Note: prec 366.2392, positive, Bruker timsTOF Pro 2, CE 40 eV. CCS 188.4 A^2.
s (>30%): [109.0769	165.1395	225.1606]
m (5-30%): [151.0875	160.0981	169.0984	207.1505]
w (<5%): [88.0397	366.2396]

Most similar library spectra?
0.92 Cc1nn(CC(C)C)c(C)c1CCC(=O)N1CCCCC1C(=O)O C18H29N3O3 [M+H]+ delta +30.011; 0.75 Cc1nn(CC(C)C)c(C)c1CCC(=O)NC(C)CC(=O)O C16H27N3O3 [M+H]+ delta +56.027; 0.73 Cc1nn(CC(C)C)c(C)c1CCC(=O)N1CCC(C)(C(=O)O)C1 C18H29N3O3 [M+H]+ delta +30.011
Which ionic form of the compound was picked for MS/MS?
[M+H]+
MONOISOTOPIC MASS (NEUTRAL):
365.2315
Q: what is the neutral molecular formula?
C19H31N3O4
What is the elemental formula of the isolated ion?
C19H32N3O4+
Interpreted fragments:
207.1505 C12H19N2O+, 165.1395 C10H17N2+, 160.0981 C7H14NO3+, 151.0875 C8H11N2O+, 109.0769 C6H9N2+
If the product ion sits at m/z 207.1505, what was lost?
C7H13NO3
In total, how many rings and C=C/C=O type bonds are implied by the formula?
6
Resolved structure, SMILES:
Cc1nn(CC(C)C)c(C)c1CCC(=O)N(CC(=O)O)C1CCOCC1
What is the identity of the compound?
2-{3-[3,5-dimethyl-1-(2-methylpropyl)-1H-pyrazol-4-yl]-N-(oxan-4-yl)propanamido}acetic acid
